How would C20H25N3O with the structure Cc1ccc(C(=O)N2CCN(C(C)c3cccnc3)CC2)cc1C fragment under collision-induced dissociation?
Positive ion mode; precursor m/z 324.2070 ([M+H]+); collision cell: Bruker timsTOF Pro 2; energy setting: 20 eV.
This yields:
abundant (>30%): 106.0657 / 108.0814 / 133.0652 / 219.1498 | less abundant (5-30%): 324.2082 | low abundance (<5%): 105.0706 / 217.1344
